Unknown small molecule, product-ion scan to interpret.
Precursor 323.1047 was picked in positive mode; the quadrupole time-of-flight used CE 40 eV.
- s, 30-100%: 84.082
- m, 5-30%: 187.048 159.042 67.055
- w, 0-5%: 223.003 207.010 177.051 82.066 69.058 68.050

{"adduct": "[M+H]+", "precursor_ion": "C13H18F3N2O2S+", "formula": "C13H17F3N2O2S", "smiles": "Cc1ccc(S(=O)(=O)NC(CN)C2CC2)cc1C(F)(F)F", "name": "N-(2-amino-1-cyclopropylethyl)-4-methyl-3-(trifluoromethyl)benzene-1-sulfonamide"}
